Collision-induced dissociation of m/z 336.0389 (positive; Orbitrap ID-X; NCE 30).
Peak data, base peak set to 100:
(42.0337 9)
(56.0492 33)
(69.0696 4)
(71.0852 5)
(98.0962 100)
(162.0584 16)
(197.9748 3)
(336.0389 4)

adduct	[M+H]+
neutral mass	335.0303
formula	C11H18BrN3O2S
smiles	O=S(=O)(N1CCC(C)CC1)n1nc(C)c(Br)c1C
